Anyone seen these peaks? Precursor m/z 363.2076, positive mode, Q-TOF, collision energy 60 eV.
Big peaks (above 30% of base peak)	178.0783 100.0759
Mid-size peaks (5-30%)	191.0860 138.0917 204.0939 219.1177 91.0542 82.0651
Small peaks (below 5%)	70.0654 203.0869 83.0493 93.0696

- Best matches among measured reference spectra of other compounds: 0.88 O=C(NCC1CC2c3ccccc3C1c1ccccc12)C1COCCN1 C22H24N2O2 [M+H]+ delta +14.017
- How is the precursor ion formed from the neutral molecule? [M+H]+
- MONOISOTOPIC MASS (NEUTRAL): 362.1994
- Candidate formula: C23H26N2O2
- Ion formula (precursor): C23H27N2O2+
- Product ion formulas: 219.1177 C17H15+, 204.0939 C16H12+, 191.0860 C15H11+, 178.0783 C14H10+, 138.0917 C8H12NO+, 100.0759 C5H10NO+, 91.0542 C7H7+, 82.0651 C5H8N+
- Diagnostic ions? 91.0542 = benzyl/tropylium
- Enter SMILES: NC1(C(=O)NCC2CC3c4ccccc4C2c2ccccc23)CCOCC1
